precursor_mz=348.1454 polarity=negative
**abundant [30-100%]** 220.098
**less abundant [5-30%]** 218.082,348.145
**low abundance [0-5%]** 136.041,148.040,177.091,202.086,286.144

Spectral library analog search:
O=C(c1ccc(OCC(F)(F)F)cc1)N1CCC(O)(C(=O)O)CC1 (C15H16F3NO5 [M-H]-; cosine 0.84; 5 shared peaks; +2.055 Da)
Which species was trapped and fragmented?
[M-H]-
Neutral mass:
349.1525
Which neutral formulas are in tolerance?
C18H23NO6 (+0.4 ppm), C14H27F4NS2 (+1.6 ppm), C12H24FN7S2 (+2.3 ppm), C14H25ClFN5S (+6.7 ppm), C15H28Cl2F3N (-6.9 ppm); 55 CHNOPSFCl formulas within 10 ppm
Identify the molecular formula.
C18H23NO6
Annotate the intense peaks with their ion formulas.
220.098 C12H14NO3-; 218.082 C12H12NO3-; 202.086 C12H12NO2-; 148.040 C8H6NO2-; 136.041 C7H6NO2-
What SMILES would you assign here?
C1(Oc2ccc(C(=O)N3CCC(O)(C(=O)O)CC3)cc2)CCOCC1
MS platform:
Bruker timsTOF Pro 2
Energy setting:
40 eV
CCS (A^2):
208.7
